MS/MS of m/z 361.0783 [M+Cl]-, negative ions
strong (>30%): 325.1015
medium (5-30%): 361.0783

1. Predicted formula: C18H18N2O2S
2. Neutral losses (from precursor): ClH (hydrogen chloride) to 325.1015
3. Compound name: 3-cyano-N-[(oxan-4-yl)(thiophen-2-yl)methyl]benzamide
4. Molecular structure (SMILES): N#Cc1cccc(C(=O)NC(c2cccs2)C2CCOCC2)c1
5. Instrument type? Orbitrap ID-X
6. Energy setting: NCE 15%
